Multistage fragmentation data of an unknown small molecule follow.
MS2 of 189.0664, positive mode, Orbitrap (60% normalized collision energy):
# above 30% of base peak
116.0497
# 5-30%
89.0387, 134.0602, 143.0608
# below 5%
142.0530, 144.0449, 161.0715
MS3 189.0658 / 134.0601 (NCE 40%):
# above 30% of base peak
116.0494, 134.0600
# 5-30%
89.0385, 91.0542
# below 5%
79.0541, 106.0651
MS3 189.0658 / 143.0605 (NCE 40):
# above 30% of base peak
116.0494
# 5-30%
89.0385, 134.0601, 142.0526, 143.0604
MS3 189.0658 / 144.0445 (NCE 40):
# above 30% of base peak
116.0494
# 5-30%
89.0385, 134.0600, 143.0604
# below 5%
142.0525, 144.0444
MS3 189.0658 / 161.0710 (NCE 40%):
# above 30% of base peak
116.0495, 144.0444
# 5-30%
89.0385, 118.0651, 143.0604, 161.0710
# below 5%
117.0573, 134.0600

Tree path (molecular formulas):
C10H9N2O2+, minus C2HNO gives C8H8NO+
C10H9N2O2+, minus CH2O2 gives C9H7N2+
C10H9N2O2+, minus CH3NO gives C9H6NO+
C10H9N2O2+, minus CO gives C9H9N2O+
Adduct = [M+H]+
Formula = C10H8N2O2
Smiles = Nc1c(C(=O)O)ncc2ccccc12
